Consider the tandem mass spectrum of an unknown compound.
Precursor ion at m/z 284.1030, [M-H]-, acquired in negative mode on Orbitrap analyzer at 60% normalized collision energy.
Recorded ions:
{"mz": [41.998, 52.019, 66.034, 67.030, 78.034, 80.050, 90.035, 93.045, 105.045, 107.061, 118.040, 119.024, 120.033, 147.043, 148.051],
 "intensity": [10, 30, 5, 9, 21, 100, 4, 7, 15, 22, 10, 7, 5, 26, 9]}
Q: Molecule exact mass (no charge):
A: 285.1113
Q: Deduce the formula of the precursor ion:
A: C15H14N3O3-
Q: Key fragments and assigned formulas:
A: 148.051 C7H6N3O-; 147.043 C7H5N3O-; 120.033 C6H4N2O-; 119.024 C6H3N2O-; 118.040 C6H4N3-; 52.019 C3H2N-; 41.998 CNO-
Q: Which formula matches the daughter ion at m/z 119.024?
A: C6H3N2O-
Q: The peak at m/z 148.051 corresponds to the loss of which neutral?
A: C8H8O2
Q: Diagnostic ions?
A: 41.998 = cyanate
Q: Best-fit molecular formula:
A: C15H15N3O3
Q: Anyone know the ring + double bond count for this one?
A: 10
Q: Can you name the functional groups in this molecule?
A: carboxylic acid; amide; benzene ring
Q: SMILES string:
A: O=C(O)CCN(Cc1ccccc1)C(=O)c1ccnnc1
Q: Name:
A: 3-[N-benzyl-1-(pyridazin-4-yl)formamido]propanoic acid
